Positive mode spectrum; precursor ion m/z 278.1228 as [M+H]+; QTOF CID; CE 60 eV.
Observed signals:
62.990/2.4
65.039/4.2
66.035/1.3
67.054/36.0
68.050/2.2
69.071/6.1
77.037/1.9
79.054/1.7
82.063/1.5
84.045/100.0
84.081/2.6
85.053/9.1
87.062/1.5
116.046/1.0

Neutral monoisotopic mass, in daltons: 277.1148. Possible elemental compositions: C12H20FNO3S (+2.6 ppm), C13H13F2N5 (+5.9 ppm), C12H15N5O3 (-7.1 ppm); 16 CHNOPSFCl formulas within 10 ppm. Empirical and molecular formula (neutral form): C12H20FNO3S. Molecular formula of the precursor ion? C12H21FNO3S+. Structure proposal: O=S(=O)(CC(=O)NC1CC(CF)C1)C1CCCC1.
